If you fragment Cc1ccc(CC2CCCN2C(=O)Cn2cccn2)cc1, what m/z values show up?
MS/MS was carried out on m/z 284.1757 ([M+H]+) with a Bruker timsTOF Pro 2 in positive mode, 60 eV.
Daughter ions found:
major: 77.0386 [C6H5+] 79.0542 [C6H7+] 81.0447 [C4H5N2+] 105.0701 [C8H9+]
moderate: 91.0543 [C7H7+] 103.0543 [C8H7+] 115.0545 [C9H7+] 116.0620 [C9H8+] 128.0623 [C10H8+] 129.0703 [C10H9+] 131.0858 [C10H11+]
minor: 117.0695 [C9H9+]
